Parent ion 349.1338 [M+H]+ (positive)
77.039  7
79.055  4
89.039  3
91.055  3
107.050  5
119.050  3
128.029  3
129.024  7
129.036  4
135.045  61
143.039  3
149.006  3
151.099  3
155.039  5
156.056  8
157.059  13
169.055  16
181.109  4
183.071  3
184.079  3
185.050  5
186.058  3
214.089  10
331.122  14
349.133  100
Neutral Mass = 348.1256
Candidate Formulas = C13H21FN4O4S (-0.7 ppm), C14H27Cl2FO4 (-1.5 ppm), C16H20N4O3S (+2.6 ppm), C13H22Cl2N6O (+9.5 ppm); 87 CHNOPSFCl formulas within 10 ppm
Formula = C16H20N4O3S
Neutral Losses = H2O (water) to 331.122
Groups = carboxylic acid, thioether, benzene ring, morpholine
Smiles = S(Cc1cccc(C(=O)O)c1)c1nnc(N2CCOCC2)n1CC
Instrument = Bruker timsTOF Pro 2
Collision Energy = stepped 20/40/60 eV
Ccs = 174.0
